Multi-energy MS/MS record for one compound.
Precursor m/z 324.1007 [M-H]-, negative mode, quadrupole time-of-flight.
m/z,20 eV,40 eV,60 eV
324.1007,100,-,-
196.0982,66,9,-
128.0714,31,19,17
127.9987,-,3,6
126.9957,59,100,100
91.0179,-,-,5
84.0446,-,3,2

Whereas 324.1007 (C16H19ClNO4-) is the most intense fragment under gentle conditions, 126.9957 (C6H4ClO-) prevails under harsh ones.
Fragments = 196.0982 C10H14NO3-; 128.0714 C6H10NO2-; 126.9957 C6H4ClO-
Formula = C16H20ClNO4
Name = 1-[4-(2-chlorophenoxy)butanoyl]-3-methylpyrrolidine-3-carboxylic acid
Smiles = CC1(C(=O)O)CCN(C(=O)CCCOc2ccccc2Cl)C1
